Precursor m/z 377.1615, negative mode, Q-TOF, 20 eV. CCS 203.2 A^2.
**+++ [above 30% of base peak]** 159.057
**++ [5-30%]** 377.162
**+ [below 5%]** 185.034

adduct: [M-H]-
formula: C21H22N4O3
rdbe: 13
groups: amide, tertiary amine, benzene ring, morpholine
smiles: O=C(Cc1n[nH]c(=O)c2ccccc12)Nc1ccc(CN2CCOCC2)cc1
